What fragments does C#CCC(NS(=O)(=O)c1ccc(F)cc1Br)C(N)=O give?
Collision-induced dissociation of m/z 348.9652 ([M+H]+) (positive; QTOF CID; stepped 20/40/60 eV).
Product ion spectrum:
{"mz": [303.944,236.902,172.940,111.055,94.022],
 "abundance": [0.79,0.46,1.00,0.54,0.51],
 "label": ["C10H8BrFNO2S+","C6H3BrFO2S+","C6H3BrF+","C5H7N2O+","C6H3F+"]}
